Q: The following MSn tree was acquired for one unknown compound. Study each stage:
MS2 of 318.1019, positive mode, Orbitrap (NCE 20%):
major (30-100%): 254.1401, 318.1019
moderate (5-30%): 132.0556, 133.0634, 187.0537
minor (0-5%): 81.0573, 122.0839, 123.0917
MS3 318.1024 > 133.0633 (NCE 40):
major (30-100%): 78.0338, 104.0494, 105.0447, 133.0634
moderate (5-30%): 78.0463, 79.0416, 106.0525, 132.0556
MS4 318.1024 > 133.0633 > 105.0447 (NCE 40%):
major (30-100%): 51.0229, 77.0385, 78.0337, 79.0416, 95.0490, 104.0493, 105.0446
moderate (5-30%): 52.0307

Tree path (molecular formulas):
C14H16N5O2S+ -(C7H9N2O2S)-> C7H7N3+ -(CH2N)-> C6H5N2+
Question: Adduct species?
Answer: [M+H]+
Question: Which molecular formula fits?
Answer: C14H15N5O2S
Question: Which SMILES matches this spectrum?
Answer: Cn1nc(C2CC2)cc1S(=O)(=O)Nc1cccc2[nH]ncc12
Question: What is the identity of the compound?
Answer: 3-cyclopropyl-N-(1H-indazol-4-yl)-1-methyl-1H-pyrazole-5-sulfonamide
